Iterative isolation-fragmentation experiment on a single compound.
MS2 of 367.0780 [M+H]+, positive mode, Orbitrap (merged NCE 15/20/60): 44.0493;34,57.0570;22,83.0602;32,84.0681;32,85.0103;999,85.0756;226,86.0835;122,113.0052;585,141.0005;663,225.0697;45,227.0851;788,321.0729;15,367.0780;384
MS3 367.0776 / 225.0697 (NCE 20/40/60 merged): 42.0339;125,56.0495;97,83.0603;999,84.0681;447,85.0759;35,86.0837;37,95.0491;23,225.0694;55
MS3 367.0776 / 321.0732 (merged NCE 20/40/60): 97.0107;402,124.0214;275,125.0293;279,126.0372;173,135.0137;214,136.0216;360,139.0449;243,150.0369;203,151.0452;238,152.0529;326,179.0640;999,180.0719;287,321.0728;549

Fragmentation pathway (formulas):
C16H19N2O4S2+, minus C6H6O2S gives C10H13N2O2S+
C16H19N2O4S2+, minus CH2O2 gives C15H17N2O2S2+
- Empirical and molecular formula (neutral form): C16H18N2O4S2
- Resolved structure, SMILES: O=C(O)C(c1ccsc1)N1CCN(S(=O)(=O)c2ccccc2)CC1
